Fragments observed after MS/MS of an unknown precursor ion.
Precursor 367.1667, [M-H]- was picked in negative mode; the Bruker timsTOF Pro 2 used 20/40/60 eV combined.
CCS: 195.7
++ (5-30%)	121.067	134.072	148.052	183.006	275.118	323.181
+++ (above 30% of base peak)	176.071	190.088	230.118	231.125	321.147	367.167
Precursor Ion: C21H23N2O4-
Formula: C21H24N2O4
Rdbe: 11
Smiles: Cc1cc(C(=O)N2CCCC(C(=O)O)C2)cc(C)c1OCc1cccnc1
